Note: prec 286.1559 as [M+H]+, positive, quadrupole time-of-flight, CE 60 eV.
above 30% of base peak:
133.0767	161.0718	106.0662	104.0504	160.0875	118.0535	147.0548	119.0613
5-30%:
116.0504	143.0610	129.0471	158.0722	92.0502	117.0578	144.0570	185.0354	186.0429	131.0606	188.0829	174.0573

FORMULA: C16H19N3O2
SMILES: Cn1[nH]c(C2CCCC2)c(-c2ccc3c(c2)OCO3)c1=N
